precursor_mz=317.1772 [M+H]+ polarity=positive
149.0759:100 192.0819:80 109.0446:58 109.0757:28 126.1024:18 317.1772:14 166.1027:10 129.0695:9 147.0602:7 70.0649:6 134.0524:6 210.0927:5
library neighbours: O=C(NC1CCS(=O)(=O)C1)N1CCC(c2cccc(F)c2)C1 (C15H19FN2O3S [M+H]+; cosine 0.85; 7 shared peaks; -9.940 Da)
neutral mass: 316.1699
formula: C17H21FN4O
rdbe: 9
smiles: Cn1cc(CCNC(=O)N2CCCC2c2ccc(F)cc2)cn1
name: 2-(4-fluorophenyl)-N-[2-(1-methyl-1H-pyrazol-4-yl)ethyl]pyrrolidine-1-carboxamide
instrument: Orbitrap ID-X
collision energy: merged NCE 20/30/60
